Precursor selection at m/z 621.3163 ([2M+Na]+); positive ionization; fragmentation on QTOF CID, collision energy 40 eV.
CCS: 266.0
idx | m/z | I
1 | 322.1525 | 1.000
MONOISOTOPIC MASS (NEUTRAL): 299.1634. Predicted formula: C17H21N3O2. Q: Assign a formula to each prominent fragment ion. 322.1525 C17H21N3NaO2+. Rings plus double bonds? 9.
